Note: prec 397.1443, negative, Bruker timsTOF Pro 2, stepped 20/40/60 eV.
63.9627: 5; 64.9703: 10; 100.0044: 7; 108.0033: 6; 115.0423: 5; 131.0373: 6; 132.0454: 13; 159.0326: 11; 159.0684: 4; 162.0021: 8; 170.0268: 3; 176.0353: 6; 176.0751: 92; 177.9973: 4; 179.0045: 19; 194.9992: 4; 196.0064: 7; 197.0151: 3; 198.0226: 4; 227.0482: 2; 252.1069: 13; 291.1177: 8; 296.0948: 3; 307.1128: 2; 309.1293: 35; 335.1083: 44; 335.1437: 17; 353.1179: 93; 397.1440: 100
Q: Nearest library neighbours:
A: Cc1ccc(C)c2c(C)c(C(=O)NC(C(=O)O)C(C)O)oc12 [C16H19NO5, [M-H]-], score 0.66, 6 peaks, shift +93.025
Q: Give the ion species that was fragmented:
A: [M-H]-
Q: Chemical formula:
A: C18H26N2O6S
Q: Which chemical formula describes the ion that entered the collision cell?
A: C18H25N2O6S-
Q: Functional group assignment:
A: carboxylic acid, amide, alcohol, sulfonamide, benzene ring
Q: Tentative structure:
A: CC(O)C(NC(=O)c1cccc(S(=O)(=O)N(C)C2CCCCC2)c1)C(=O)O
